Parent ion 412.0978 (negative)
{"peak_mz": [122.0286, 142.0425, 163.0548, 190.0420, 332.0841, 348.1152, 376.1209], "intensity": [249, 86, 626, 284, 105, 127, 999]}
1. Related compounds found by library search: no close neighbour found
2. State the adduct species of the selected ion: [M+Cl]-
3. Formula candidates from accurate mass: C20H16FN5O2 (-1.1 ppm), C14H24ClN5O3S (-1.2 ppm), C15H16F5N5O (+2.4 ppm), C15H19F4N5S (-3.5 ppm), C11H24FN3O8S (+4.2 ppm); 51 CHNOPSFCl formulas within 5 ppm
4. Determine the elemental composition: C20H16FN5O2
5. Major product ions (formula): 376.1209 C20H15FN5O2-
6. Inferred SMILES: c1(-n2nnnc2C)cc(NC(=O)c2ccc(OC)c3ccccc23)ccc1F
7. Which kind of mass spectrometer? Orbitrap ID-X, MSn scans merged into one pseudo-MS2
8. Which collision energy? NCE 15/20/40/60 merged
